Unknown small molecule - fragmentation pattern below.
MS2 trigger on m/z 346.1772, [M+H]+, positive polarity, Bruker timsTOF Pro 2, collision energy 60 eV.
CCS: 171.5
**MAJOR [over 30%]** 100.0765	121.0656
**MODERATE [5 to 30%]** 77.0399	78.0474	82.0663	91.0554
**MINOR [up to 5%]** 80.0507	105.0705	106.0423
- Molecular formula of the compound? C18H23N3O4
- Output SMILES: COc1ccc(CCC(=O)N2CCOC(C)C2c2nc(C)no2)cc1
- Compound: 3-(4-methoxyphenyl)-1-[(2R,3S)-2-methyl-3-(3-methyl-1,2,4-oxadiazol-5-yl)morpholin-4-yl]propan-1-one
